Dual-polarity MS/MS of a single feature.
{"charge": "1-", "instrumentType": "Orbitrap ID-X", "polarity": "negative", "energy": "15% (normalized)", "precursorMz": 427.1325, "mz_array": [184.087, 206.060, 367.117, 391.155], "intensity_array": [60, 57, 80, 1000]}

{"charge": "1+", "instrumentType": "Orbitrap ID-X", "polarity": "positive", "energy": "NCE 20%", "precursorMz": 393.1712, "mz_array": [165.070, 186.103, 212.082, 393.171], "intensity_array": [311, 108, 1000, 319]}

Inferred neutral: 392.1631 from 427.1325 as [M+Cl]-; 392.1639 from 393.1712 as [M+H]+
Question: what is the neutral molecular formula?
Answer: C25H20N4O
Question: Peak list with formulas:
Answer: from the [M+H]+ precursor, 212.082 C12H10N3O+; 186.103 C11H12N3+; 165.070 C13H9+
Question: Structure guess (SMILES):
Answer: Cc1ncc(NC(=O)NC2c3ccccc3-c3ccccc32)c(-c2ccccc2)n1
Question: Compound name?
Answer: TrkA-IN-1
